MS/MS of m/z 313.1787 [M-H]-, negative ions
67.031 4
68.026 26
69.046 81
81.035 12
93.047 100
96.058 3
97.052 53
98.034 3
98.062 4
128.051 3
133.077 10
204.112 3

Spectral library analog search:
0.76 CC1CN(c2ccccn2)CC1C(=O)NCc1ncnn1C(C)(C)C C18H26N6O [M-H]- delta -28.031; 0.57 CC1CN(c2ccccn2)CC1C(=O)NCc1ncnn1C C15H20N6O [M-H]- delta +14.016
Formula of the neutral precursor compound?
C16H22N6O
Which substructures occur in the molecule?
amide, pyridine, pyrrolidine
Structure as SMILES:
CCn1ncnc1CNC(=O)C1CN(c2ccccn2)CC1C
Instrument:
Bruker timsTOF Pro 2
Collision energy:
60 eV
CCS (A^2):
179.8
